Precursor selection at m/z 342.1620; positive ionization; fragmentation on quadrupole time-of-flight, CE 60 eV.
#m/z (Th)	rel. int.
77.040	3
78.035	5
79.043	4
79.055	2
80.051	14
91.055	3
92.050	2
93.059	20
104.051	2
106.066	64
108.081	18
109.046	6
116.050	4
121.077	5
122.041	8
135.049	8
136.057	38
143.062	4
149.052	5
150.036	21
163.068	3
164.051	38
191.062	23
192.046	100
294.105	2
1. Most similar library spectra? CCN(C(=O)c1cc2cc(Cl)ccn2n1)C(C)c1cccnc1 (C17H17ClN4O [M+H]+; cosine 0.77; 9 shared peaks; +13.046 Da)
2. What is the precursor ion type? [M+H]+
3. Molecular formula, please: C19H20FN3O2
4. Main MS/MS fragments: 192.046 C10H7FNO2+; 191.062 C10H8FN2O+; 164.051 C9H7FNO+; 150.036 C8H5FNO+; 136.057 C8H7FN+; 135.049 C8H6FN+; 122.041 C7H5FN+; 109.046 C7H6F+
5. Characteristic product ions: 109.046 = fluorobenzyl
6. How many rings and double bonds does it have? 11
7. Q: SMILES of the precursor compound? CCN(C(=O)c1cc2c(cc1F)NC(=O)CC2)C(C)c1cccnc1
